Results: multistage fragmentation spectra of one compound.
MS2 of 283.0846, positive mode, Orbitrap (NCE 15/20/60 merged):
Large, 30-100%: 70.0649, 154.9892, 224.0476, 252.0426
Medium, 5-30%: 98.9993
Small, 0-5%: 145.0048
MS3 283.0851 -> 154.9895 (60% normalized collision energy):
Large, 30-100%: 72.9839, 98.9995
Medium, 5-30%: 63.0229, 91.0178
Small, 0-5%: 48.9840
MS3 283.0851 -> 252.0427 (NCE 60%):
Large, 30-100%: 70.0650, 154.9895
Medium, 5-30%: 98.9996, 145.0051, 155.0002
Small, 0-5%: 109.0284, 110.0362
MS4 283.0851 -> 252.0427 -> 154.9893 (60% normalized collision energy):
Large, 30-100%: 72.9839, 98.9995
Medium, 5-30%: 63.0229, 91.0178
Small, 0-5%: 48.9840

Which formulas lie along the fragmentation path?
C13H16ClN2O3+ -(C6H12N2O)-> C7H4ClO2+
C13H16ClN2O3+ -(CH5N)-> C12H11ClNO3+ -(C5H7NO)-> C7H4ClO2+
{"adduct": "[M+H]+", "formula": "C13H15ClN2O3", "name": "1-(3-chloro-4-hydroxybenzoyl)-N-methylpyrrolidine-2-carboxamide", "smiles": "CNC(=O)C1CCCN1C(=O)c1ccc(O)c(Cl)c1"}
